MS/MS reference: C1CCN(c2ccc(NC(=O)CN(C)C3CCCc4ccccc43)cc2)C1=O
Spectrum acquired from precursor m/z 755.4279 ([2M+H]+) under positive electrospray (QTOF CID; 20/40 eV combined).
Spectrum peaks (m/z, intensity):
big peaks [> 30 %]: 248.139 [C13H18N3O2+]
mid-size peaks [5–30 %]: 166.097	246.128	248.145
Collision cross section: 269.4
